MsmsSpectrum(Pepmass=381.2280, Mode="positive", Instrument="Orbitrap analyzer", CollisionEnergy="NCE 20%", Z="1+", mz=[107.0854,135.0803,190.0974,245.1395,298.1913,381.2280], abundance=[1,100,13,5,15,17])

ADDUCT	[M+H]+
FORMULA	C22H28N4O2
SMILES	CCOc1ccccc1CNC1CCN(c2ccc(C(=O)NC3CC3)cn2)C1
NAME	N-CYCLOPROPYL-6-(3-{[(2-ETHOXYPHENYL)METHYL]AMINO}PYRROLIDIN-1-YL)PYRIDINE-3-CARBOXAMIDE
